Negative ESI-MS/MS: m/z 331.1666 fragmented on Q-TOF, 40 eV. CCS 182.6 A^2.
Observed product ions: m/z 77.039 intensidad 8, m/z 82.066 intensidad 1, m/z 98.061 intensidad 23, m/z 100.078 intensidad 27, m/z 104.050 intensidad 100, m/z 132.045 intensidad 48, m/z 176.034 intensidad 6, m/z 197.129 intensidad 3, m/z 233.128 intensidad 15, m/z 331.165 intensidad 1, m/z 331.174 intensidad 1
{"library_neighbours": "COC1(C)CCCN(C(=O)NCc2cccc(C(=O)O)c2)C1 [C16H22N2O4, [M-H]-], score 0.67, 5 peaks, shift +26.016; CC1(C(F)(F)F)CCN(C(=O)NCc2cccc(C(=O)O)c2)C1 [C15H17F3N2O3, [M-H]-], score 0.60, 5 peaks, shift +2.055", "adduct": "[M-H]-", "neutral_mass": "332.1736", "candidate_formulas": "C10H26ClFN6O3 (-0.1 ppm), C18H24N2O4 (+0.8 ppm), C8H26Cl2N10 (+6.0 ppm), C16H23F3N2O2 (+8.2 ppm); 35 CHNOPSFCl formulas within 10 ppm", "formula": "C18H24N2O4", "groups": "carboxylic acid; urea; benzene ring; piperidine", "smiles": "O=C(O)c1cccc(CNC(=O)N2CCC(OC3CCC3)CC2)c1", "name": "3-{[(4-cyclobutoxypiperidine-1-carbonyl)amino]methyl}benzoic acid"}
